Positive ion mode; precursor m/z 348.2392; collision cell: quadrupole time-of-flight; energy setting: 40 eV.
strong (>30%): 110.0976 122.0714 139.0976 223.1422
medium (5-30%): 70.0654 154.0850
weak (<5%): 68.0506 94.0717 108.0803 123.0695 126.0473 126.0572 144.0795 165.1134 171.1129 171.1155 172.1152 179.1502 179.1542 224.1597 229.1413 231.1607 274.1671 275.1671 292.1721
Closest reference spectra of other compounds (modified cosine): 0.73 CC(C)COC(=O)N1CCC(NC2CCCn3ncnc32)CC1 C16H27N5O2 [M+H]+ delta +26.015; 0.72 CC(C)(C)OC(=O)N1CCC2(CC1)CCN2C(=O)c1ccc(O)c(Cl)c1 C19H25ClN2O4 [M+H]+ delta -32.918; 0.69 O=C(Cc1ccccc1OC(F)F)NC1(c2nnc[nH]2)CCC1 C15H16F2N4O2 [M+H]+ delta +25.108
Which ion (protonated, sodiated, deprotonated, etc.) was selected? [M+H]+
How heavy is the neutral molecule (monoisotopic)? 347.2321
Possible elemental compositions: C18H29N5O2 (-0.6 ppm), C13H30ClN9 (+1.9 ppm), C17H33NO6 (+3.3 ppm), C17H34ClN3O2 (-5.9 ppm), C18H34FNO2S (+7.2 ppm); 10 CHNOPSFCl formulas within 10 ppm
Formula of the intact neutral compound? C18H29N5O2
Which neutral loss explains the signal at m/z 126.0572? C12H22N4
Which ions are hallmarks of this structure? 70.0654 = pyrrolinium (proline/pyrrolidine immonium)
What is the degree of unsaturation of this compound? 7
Canonical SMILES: CC(C)(C)OC(=O)N1C2CCC1CC(NC1CCCn3ncnc31)C2
